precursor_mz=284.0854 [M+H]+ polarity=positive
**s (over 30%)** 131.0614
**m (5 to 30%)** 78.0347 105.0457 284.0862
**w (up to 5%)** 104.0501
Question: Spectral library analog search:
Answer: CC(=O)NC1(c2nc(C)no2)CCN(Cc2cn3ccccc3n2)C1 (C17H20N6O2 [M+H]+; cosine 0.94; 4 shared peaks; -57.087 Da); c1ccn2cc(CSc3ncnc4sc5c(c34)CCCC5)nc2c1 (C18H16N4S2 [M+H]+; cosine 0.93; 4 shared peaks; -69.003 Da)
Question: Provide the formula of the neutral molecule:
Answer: C15H13N3OS
Question: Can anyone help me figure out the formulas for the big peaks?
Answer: 131.0614 C8H7N2+
Question: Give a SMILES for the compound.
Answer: NC(=O)c1ccc(SCc2cn3ccccc3n2)cc1
Question: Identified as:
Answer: 4-[({imidazo[1,2-a]pyridin-2-yl}methyl)sulfanyl]benzamide
Question: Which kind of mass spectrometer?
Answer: Bruker timsTOF Pro 2
Question: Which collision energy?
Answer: 20/40/60 eV combined
Question: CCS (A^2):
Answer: 160.7
